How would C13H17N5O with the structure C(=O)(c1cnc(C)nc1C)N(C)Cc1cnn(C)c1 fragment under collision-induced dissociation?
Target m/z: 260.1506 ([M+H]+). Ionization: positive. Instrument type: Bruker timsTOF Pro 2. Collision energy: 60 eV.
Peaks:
intense [> 30 %]: [95.0611 [C5H7N2+]]
moderate [5–30 %]: [80.0504 [C5H6N+]	94.0295	107.0613 [C6H7N2+]]
faint [≤ 5 %]: [68.0504	135.0561 [C7H7N2O+]]
